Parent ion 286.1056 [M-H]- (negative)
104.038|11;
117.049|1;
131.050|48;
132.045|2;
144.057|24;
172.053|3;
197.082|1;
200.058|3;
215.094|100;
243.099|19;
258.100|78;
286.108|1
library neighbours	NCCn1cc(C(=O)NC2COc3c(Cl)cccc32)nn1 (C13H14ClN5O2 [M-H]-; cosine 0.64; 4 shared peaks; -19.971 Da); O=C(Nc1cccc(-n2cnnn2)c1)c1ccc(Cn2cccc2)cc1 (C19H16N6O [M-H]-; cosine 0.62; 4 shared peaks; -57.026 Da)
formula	C12H13N7O2
fragments	258.100 C12H12N5O2-; 243.099 C11H11N6O-; 172.053 C9H6N3O-; 144.057 C8H6N3-
smiles	O=C(CNc1cccc(-n2cnnn2)c1)N1CCNC1=O
instrument	Bruker timsTOF Pro 2
collision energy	stepped 20/40/60 eV
ccs	162.6
